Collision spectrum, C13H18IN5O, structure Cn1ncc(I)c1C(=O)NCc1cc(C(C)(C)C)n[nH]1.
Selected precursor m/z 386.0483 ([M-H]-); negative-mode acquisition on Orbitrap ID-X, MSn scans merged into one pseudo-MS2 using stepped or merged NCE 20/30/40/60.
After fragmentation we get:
>30%: 249.946, 126.904, 41.998
5-30%: 386.046, 206.941, 179.931, 178.097
<5%: 123.092
